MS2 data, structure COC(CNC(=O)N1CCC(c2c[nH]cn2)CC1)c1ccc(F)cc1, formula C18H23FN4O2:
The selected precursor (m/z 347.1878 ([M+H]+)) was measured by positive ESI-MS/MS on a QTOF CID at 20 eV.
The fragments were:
strong (>30%): 178.098 315.163 [C17H20FN4O+]
medium (5-30%): 347.189 [C18H24FN4O2+]
